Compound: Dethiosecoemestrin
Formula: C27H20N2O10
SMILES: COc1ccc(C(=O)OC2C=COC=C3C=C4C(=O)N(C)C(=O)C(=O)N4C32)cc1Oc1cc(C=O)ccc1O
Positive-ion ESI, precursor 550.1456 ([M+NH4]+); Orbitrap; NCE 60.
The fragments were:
105.0335 <5%> = C7H5O+, 132.0445 <100%> = C8H6NO+, 150.0551 <7%> = C8H8NO2+, 160.0396 <21%> = C9H6NO2+, 178.0503 <27%> = C9H8NO3+, 217.0613 <6%> = C11H9N2O3+, 245.0561 <60%> = C12H9N2O4+, 271.0610 <10%> = C15H11O5+
